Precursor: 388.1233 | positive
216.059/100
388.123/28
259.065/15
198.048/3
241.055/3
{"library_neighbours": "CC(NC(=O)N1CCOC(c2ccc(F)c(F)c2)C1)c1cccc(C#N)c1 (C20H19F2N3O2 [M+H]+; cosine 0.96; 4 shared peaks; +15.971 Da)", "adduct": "[M+H]+", "candidate_formulas": "C20H19ClFN3O2 (+2.7 ppm), C12H20ClF6N3O2 (+3.1 ppm), C15H21F4NO4S (+8.5 ppm); 125 CHNOPSFCl formulas within 10 ppm", "formula": "C20H19ClFN3O2", "smiles": "c1cc(F)c(Cl)cc1C1CN(C(=O)NC(C)c2cccc(C#N)c2)CCO1", "instrument": "Bruker timsTOF Pro 2", "collision_energy": "20 eV", "ccs": "194.2"}
